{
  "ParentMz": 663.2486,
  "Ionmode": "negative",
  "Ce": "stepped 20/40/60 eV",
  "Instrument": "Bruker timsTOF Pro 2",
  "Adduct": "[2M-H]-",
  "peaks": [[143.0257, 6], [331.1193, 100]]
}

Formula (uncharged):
C19H16N4O2
Structure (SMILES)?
CC(C)c1noc(-c2ccccc2C(=O)Nc2ccc(C#N)cc2)n1
